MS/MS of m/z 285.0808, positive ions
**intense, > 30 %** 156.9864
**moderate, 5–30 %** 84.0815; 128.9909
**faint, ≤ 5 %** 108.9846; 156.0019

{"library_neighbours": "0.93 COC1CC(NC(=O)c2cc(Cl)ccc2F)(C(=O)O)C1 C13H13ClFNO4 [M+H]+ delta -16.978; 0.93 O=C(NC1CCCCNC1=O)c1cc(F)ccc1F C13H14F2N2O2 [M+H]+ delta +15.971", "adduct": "[M+H]+", "neutral_mass": "284.0728", "candidate_formulas": "C13H14ClFN2O2 (+2.6 ppm), C9H12F4N4S (+5.8 ppm), C10H20O5S2 (-6.0 ppm), C7H14F5N2O2P (+7.8 ppm), C6H11ClF2N8O (+8.0 ppm); 39 CHNOPSFCl formulas within 10 ppm", "formula": "C13H14ClFN2O2", "precursor_ion": "C13H15ClFN2O2+", "smiles": "O=C(NC1CCCCNC1=O)c1ccc(Cl)cc1F", "instrument": "Bruker timsTOF Pro 2", "collision_energy": "40 eV", "ccs": "158.8"}
